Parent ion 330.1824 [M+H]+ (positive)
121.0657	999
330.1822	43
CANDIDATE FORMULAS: C15H30ClF2NS (-1.3 ppm), C18H23N3O3 (+3.6 ppm), C13H29F2N3S2 (-6.0 ppm), C15H27N3O3S (-6.7 ppm), C15H24F5NO (-8.1 ppm); 34 CHNOPSFCl formulas within 10 ppm
FORMULA: C18H23N3O3
DIAGNOSTIC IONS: 121.0657 = methoxybenzyl
SMILES: COc1ccc(Cn2ccc(NC(=O)C3(O)CCCCC3)n2)cc1
NAME: 1-hydroxy-N-{1-[(4-methoxyphenyl)methyl]-1H-pyrazol-3-yl}cyclohexane-1-carboxamide
INSTRUMENT: Bruker timsTOF Pro 2
COLLISION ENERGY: 20 eV
